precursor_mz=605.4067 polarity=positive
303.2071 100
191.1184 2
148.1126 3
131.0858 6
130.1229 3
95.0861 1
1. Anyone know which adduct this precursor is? [2M+H]+
2. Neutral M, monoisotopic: 302.1994
3. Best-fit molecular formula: C18H26N2O2
4. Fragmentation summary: 303.2071 C18H27N2O2+; 148.1126 C10H14N+; 131.0858 C10H11+
5. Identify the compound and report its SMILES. O=C(NC1CCC(CO)CC1)NC1CCc2ccccc2C1
6. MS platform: Bruker timsTOF Pro 2
7. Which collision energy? 40 eV
8. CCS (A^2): 260.8
